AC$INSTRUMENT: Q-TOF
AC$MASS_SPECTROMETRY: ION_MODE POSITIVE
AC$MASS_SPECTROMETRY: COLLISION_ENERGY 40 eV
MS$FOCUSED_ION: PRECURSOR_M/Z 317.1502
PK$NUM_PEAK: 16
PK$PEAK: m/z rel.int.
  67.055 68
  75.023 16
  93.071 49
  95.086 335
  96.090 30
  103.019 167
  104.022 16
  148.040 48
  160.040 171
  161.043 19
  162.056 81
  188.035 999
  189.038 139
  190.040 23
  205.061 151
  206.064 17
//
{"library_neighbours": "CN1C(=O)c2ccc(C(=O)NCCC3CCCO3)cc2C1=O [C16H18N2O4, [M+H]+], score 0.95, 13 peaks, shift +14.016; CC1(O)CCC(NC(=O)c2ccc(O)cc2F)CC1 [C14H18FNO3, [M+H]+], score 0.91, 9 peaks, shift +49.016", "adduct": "[M+H]+", "formula": "C17H20N2O4", "groups": "amide, imide, alcohol, benzene ring", "smiles": "CN1C(=O)c2ccc(C(=O)NCC3CCCCC3O)cc2C1=O", "name": "N-[(2-hydroxycyclohexyl)methyl]-2-methyl-1,3-dioxo-2,3-dihydro-1H-isoindole-5-carboxamide"}
